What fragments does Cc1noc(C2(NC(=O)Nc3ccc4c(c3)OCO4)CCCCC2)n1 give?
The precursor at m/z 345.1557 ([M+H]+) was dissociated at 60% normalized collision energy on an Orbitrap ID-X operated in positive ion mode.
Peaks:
strong (>30%): 98.0960 [C6H12N+]
medium (5-30%): 80.0491 [C5H6N+] 81.0695 [C6H9+] 138.0546 [C7H8NO2+]
weak (<5%): 56.0492 108.0440 [C6H6NO+] 165.1019 [C9H13N2O+]
